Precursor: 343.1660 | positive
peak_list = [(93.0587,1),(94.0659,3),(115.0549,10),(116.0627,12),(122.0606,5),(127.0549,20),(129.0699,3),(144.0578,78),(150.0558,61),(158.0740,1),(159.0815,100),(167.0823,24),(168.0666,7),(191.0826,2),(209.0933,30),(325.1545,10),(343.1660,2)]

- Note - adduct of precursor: [M+H]+
- Give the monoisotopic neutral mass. 342.1580
- Formulas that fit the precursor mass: C19H28ClFS (+0.9 ppm), C19H22N2O4 (+2.2 ppm), C17H27O5P (-2.6 ppm); 56 CHNOPSFCl formulas within 10 ppm
- Which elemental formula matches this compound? C19H22N2O4
- Which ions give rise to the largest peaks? 325.1545 C19H21N2O3+, 209.0933 C10H13N2O3+, 167.0823 C8H11N2O2+, 159.0815 C11H11O+, 150.0558 C8H8NO2+, 144.0578 C10H8O+, 127.0549 C10H7+, 116.0627 C9H8+
- Structure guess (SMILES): COc1cccc(C2CC(O)CN2C(=O)c2coc(CC3CC3)n2)c1
- Instrument: Bruker timsTOF Pro 2
- Energy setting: 20/40/60 eV combined
- Collision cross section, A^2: 264.6
